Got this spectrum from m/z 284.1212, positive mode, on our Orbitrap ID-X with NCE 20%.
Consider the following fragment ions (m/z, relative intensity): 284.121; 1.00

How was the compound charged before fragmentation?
[M]+
Which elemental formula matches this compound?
C16H18N3S+
Determine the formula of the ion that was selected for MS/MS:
C16H18N3S+
